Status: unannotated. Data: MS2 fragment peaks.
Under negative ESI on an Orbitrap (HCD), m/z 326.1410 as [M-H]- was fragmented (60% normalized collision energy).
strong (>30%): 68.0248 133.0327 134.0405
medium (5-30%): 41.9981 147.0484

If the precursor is [M-H]-, then M = 326.1410 + 1.0073 = 327.1483 Da.
Formula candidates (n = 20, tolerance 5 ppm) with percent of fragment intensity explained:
C16H22FNO5 +0.2 ppm, 76%
C12H21N7O2S +1.6 ppm, 100%
C10H26N5O3PS -3.4 ppm, 100%
C17H18FN5O -3.9 ppm, 100%
C11H26ClN5O2S -4.0 ppm, 100%
Tie-break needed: C17H18FN5O = C12H21N7O2S on fragment coverage. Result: C17H18FN5O (-3.9 ppm, RDBE 11).
Product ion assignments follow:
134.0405 C8H5FN-, loss of C9H12N4O
133.0327 C8H4FN-, loss of C9H13N4O
68.0248 C2H2N3-, loss of C15H15FN2O
41.9981 CNO-, loss of C16H17FN4; cyanate
Suggested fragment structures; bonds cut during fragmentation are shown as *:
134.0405 *c1cc2cc(F)ccc2[nH]1
133.0327 *c1cc2cc(F)ccc2[nH]1
68.0248 *n1ccnn1
The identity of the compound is C1CC(Cn2ccnn2)CN(C(=O)c2cc3cc(F)ccc3[nH]2)C1, formula C17H18FN5O.
Caveat: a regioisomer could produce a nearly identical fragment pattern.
